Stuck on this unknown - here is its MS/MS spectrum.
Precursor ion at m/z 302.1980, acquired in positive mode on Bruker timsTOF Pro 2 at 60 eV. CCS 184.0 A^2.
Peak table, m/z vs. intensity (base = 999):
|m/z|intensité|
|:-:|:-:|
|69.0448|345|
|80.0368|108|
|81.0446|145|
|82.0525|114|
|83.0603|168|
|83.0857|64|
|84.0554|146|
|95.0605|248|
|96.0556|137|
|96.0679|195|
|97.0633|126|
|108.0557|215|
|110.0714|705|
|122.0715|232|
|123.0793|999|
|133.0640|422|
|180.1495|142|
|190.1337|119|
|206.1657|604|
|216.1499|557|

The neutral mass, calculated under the [M+H]+ assumption, is 302.1980 - 1.0073 = 301.1907 Da.
Entry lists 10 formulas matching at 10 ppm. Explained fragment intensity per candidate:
C16H23N5O +1.5 ppm, 100%
C13H24FN5O2 -2.3 ppm, 91%
C14H28N3O2P -4.0 ppm, 91%
C13H27N5OS -9.7 ppm, 81%
The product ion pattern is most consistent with C16H23N5O (mass error +1.5 ppm, RDBE 8).
Assign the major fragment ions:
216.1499 C13H18N3+, loss of C3H6N2O
206.1657 C12H20N3+, loss of C4H4N2O
110.0714 C5H8N3+, loss of C11H16N2O
95.0605 C5H7N2+, loss of C11H17N3O
69.0448 C3H5N2+, loss of C13H19N3O
Answer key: N-[3-(cyclohexylmethyl)-1H-pyrazol-5-yl]-2-(1H-imidazol-1-yl)propanamide (C16H23N5O); SMILES C(C)(C(=O)Nc1cc(CC2CCCCC2)n[nH]1)n1ccnc1
